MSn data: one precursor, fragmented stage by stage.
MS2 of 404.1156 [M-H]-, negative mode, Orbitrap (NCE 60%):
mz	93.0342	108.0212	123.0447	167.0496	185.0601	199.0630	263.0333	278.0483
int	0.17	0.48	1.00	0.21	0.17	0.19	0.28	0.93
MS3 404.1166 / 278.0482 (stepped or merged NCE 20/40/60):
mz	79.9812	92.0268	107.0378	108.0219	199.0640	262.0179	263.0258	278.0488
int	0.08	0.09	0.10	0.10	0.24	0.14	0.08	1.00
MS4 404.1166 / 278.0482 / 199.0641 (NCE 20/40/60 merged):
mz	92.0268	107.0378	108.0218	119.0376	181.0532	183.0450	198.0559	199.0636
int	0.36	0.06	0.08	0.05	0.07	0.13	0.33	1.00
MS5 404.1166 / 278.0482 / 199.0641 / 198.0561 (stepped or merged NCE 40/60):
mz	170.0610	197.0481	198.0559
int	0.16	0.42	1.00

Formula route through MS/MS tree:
C20H22NO6S-, minus C7H10O2 gives C13H12NO4S-
1. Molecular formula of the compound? C20H23NO6S
2. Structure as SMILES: COc1ccccc1Oc1ccc(S(=O)(=O)NC2(C(=O)O)CCCCC2)cc1
